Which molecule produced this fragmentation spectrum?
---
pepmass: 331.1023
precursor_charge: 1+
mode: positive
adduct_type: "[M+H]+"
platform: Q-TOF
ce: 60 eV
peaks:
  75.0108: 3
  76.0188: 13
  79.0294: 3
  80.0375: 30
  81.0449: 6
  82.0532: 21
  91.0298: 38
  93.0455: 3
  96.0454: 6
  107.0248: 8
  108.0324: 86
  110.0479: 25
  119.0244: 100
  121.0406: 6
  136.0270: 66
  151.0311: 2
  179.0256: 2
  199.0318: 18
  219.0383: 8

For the [M+H]+ case the neutral comes to 331.1023 - 1.0073 = 330.0950 Da.
Elemental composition C13H13F3N4O3 (+3.2 ppm, RDBE 8), picked from 74 formulas within 10 ppm.
Working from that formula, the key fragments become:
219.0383 C8H6F3N2O2+, loss of C5H8N2O
199.0318 C8H5F2N2O2+, loss of C5H9FN2O
136.0270 C6H4N2O2+, loss of C7H10F3N2O
119.0244 C6H3N2O+, loss of C7H11F3N2O2
110.0479 C5H6N2O+, loss of C8H8F3N2O2
108.0324 C5H4N2O+, loss of C8H10F3N2O2
82.0532 C4H6N2+, loss of C9H8F3N2O3
For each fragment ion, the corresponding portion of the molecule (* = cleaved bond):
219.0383 *C(=O)Nc1ccc(OCC(F)(F)F)nc1
136.0270 *Oc1ccc(NC(*)=O)cn1
119.0244 *C(=O)Nc1ccc(*)nc1
110.0479 *NCc1cc(C)no1
Here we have 3-[(3-methyl-1,2-oxazol-5-yl)methyl]-1-[6-(2,2,2-trifluoroethoxy)pyridin-3-yl]urea, C13H13F3N4O3, whose SMILES is Cc1cc(CNC(=O)Nc2ccc(OCC(F)(F)F)nc2)on1.
